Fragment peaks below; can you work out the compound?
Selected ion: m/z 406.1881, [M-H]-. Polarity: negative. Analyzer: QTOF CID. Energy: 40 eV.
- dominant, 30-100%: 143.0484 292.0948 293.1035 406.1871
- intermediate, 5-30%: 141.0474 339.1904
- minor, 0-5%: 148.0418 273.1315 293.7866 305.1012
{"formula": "C22H25N5O3", "groups": "amide; tertiary amine; benzene ring; morpholine", "name": "N-({3-[2-(morpholin-4-yl)ethoxy]phenyl}methyl)-4-(1H-1,2,4-triazol-5-yl)benzamide", "smiles": "c1(-c2ncn[nH]2)ccc(C(=O)NCc2cccc(OCCN3CCOCC3)c2)cc1"}
